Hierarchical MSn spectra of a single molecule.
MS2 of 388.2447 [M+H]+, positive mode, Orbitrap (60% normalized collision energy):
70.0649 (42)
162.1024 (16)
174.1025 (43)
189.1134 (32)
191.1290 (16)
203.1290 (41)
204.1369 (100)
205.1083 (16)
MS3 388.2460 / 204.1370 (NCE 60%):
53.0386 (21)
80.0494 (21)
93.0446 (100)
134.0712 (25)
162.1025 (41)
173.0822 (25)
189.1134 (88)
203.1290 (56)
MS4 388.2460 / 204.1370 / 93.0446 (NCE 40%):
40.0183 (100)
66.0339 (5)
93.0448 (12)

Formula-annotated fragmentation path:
C19H30N7O2+, minus C8H14N3O2 gives C11H16N4+, minus C6H11N2 gives C5H5N2+
Which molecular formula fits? C19H29N7O2. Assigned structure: CCc1noc(CN(C)C(=O)c2nc(C)c(C)c(N3CCC(N(C)C)C3)n2)n1.
